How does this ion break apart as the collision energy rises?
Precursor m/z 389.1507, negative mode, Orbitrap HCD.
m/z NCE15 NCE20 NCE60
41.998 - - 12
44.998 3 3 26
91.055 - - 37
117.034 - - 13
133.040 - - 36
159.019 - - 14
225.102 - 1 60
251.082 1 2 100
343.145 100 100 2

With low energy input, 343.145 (C22H19N2O2-) is the prominent product ion; with high energy input, 251.082 (C15H11N2O2-) is.
Question: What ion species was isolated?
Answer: [M+HCOO]-
Question: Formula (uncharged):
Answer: C22H20N2O2
Question: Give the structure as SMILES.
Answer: Cc1ccccc1C(=O)Nc1cccc(NC(=O)Cc2ccccc2)c1
